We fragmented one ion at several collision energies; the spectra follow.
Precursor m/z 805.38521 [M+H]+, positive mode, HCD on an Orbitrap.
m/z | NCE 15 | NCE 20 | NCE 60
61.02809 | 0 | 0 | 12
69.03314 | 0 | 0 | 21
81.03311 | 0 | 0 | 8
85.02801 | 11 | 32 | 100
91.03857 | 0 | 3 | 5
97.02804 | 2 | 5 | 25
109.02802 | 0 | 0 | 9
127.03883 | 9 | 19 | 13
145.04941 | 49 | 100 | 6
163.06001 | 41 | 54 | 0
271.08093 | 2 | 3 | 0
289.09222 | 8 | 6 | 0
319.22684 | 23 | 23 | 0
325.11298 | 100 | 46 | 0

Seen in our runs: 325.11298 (C12H21O10+) tops the low-energy scan, 85.02801 (C4H5O2+) tops the high-energy scan.
fragments	325.11298 C12H21O10+; 319.22684 C20H31O3+; 163.06001 C6H11O5+; 145.04941 C6H9O4+; 127.03883 C6H7O3+; 97.02804 C5H5O2+; 85.02801 C4H5O2+; 69.03314 C4H5O+
formula	C38H60O18
class	Lipids and lipid-like molecules / Prenol lipids
name	Rebaudioside B
smiles	C=C1CC23CCC4C(C)(C(=O)O)CCCC4(C)C2CCC1(OC1OC(CO)C(O)C(OC2OC(CO)C(O)C(O)C2O)C1OC1OC(CO)C(O)C(O)C1O)C3
